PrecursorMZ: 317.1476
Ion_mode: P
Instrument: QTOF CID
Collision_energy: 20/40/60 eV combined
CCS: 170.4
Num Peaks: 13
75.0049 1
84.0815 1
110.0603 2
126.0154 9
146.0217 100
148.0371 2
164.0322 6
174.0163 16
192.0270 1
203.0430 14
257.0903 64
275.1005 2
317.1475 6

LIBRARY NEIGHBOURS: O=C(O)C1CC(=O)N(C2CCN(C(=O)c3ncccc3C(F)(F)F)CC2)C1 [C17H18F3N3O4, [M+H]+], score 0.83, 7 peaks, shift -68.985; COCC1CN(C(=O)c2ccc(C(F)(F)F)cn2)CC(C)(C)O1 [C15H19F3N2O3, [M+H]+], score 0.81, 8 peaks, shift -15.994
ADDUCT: [M+H]+
FORMULA: C15H19F3N2O2
FRAGMENTS: 257.0903 C12H12F3N2O+; 203.0430 C8H6F3N2O+; 174.0163 C7H3F3NO+; 146.0217 C6H3F3N+; 126.0154 C6H2F2N+
SMILES: CC(C)OC1CCN(C(=O)c2ccc(C(F)(F)F)cn2)CC1
